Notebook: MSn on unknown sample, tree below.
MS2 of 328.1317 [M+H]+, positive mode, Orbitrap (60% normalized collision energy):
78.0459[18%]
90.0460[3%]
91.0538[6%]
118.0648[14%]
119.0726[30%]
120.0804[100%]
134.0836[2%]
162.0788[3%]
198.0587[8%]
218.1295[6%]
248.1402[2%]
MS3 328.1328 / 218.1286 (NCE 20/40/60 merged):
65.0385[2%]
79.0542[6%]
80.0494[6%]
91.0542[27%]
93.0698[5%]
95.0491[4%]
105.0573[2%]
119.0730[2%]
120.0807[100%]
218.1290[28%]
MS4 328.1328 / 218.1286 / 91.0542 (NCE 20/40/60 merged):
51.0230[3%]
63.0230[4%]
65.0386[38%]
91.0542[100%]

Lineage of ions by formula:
C14H22N3O4S+, minus C2H6O3S gives C12H16N3O+, minus C5H9N3O gives C7H7+
formula	C14H21N3O4S
smiles	CN(c1cccc(CNC(=O)NC2(C)COC2)c1)S(C)(=O)=O
name	1-{[3-(N-methylmethanesulfonamido)phenyl]methyl}-3-(3-methyloxetan-3-yl)urea
